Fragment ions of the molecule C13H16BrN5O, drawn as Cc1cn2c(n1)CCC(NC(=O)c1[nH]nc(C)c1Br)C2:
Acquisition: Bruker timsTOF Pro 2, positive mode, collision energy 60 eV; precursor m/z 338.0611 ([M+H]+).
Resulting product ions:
m/z 135.092 [100] [C8H11N2+] 109.076 [60] [C6H9N2+] 95.060 [60] [C5H7N2+] 186.950 [58] [C5H4BrN2O+] 133.076 [51] [C8H9N2+] 120.068 [50] [C7H8N2+] 96.068 [47] [C5H8N2+].
